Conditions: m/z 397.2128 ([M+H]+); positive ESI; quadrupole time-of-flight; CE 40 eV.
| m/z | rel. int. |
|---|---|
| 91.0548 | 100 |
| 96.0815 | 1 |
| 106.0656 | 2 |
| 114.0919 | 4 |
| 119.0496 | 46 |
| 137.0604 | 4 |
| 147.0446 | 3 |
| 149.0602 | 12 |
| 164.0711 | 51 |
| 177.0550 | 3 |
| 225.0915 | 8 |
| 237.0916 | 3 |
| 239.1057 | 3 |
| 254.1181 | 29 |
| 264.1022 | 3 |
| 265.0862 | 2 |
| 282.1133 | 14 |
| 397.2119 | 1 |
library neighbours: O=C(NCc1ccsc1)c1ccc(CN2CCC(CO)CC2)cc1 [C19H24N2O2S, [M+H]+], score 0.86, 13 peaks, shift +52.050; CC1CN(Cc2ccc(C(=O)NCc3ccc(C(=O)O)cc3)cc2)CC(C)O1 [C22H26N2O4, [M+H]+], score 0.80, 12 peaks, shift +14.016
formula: C23H28N2O4
rdbe: 11
smiles: CC1CN(Cc2ccc(C(=O)NCc3ccc4c(c3)OCCO4)cc2)CC(C)O1
